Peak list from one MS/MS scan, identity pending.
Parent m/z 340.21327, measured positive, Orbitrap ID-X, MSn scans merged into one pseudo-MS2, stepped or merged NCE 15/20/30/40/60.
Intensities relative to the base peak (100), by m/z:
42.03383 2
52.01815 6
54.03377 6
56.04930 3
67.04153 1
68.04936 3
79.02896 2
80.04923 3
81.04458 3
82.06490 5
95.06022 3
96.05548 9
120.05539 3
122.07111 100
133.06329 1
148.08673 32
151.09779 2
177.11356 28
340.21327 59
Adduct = [M+H]+
Neutral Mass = 339.2059
Fragments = 177.11356 C9H13N4+; 148.08673 C8H10N3+; 122.07111 C6H8N3+; 96.05548 C4H6N3+; 52.01815 C3H2N+
Formula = C19H25N5O
Rdbe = 10
Groups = amide, tertiary amine, benzene ring, piperazine
Smiles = Cc1cc(C)c(NC(=O)CN2CCN(c3cccnn3)CC2)c(C)c1
